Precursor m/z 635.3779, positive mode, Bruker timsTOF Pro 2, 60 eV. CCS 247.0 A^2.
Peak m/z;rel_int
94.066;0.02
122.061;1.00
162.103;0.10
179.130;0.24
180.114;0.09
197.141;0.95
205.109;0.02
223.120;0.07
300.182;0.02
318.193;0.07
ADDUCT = [2M+H]+
NEUTRAL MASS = 317.1852
FORMULA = C16H23N5O2
FRAGMENTS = 197.141 C9H17N4O+; 179.130 C9H15N4+; 122.061 C7H8NO+
RDBE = 8
SMILES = C1(c2nncn2C)CC(O)C(CNC(=O)c2cc[nH]c2CC)C1
